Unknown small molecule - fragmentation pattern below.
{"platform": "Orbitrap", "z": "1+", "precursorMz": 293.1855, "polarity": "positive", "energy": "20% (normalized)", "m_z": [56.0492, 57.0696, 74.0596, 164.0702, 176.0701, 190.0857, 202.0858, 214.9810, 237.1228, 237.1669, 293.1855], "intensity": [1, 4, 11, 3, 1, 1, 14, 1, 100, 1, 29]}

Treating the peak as [M+H]+ leaves a neutral of 293.1855 - 1.0073 = 292.1782 Da.
Note: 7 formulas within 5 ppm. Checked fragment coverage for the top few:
C14H26F2N2S -0.9 ppm, 76%
C16H24N2O3 -1.6 ppm, 88%
C10H25N6O2P +1.9 ppm, 23%
C9H21FN8O2 +3.7 ppm, 24%
Result: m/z 74.0596 explained (C3H8NO+, C16H24N2O3); not explained (C14H26F2N2S).
C16H24N2O3 (-1.6 ppm, RDBE 6) gives the best fit to the product ions.
The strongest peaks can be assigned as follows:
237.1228 C12H17N2O3+, loss of butene (C4H8)
202.0858 C12H12NO2+, loss of C4H13NO
74.0596 C3H8NO+, loss of C13H17NO2
57.0696 C4H9+, loss of C12H16N2O3; butyl cation
Fragment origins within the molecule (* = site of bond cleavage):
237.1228 *NCC(O)COc1cccc2c1CCC(=O)N2
202.0858 *CC(*)COc1cccc2c1CCC(=O)N2
74.0596 *CC(O)CN*
57.0696 *C(C)(C)C
The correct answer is Carteolol, C16H24N2O3, SMILES CC(C)(C)NCC(O)COc1cccc2c1CCC(=O)N2.
